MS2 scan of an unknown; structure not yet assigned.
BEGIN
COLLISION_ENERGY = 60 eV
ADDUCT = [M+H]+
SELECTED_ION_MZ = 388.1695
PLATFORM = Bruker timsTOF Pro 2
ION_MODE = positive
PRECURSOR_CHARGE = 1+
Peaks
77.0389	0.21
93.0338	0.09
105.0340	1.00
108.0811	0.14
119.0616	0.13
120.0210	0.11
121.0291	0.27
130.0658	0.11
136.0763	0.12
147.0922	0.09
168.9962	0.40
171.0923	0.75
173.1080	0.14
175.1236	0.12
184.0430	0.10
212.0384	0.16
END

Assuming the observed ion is [M+H]+, M is 388.1695 - 1.0073 = 387.1622 Da.
Formula: C20H25N3O3S, +1.4 ppm, RDBE 10 (one of 94 candidates at 10 ppm).
My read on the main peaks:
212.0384 C9H10NO3S+, loss of C11H16N2
171.0923 C11H11N2+, loss of C9H15NO3S
168.9962 C7H5O3S+, loss of C13H21N3
105.0340 C7H5O+, loss of C13H21N3O2S; benzoyl
77.0389 C6H5+, loss of C14H21N3O3S; phenyl
Fragment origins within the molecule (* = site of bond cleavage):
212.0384 *C(=O)c1cccc(S(=O)(=O)N(C)C)c1
168.9962 *C(=O)c1cccc(S(*)(=O)=O)c1
105.0340 *C(=O)c1cccc(*)c1
Output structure CN(C)S(=O)(=O)c1cccc(C(=O)Nc2ccccc2N2CCCCC2)c1, formula C20H25N3O3S.
